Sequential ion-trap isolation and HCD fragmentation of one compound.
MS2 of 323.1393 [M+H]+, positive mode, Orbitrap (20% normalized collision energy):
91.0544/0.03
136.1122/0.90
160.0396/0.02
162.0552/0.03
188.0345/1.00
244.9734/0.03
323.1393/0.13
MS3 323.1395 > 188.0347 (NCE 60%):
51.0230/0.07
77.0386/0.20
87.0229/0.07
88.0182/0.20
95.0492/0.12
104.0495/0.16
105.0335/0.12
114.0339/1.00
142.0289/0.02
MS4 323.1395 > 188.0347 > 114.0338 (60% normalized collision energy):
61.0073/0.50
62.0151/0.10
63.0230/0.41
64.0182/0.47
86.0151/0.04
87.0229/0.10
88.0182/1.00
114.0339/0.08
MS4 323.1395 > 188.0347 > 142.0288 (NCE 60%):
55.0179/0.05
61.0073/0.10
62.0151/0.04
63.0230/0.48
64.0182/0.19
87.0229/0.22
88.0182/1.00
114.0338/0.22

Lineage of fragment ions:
C19H19N2O3+ -(C9H13N)-> C10H6NO3+ -(C2H2O3)-> C8H4N+
C19H19N2O3+ -(C9H13N)-> C10H6NO3+ -(CH2O2)-> C9H4NO+
Formula	C19H18N2O3
Smiles	N#CC(=Cc1ccc(O)c(O)c1)C(=O)NCCCc1ccccc1
Name	TYRPHOSTIN AG 555
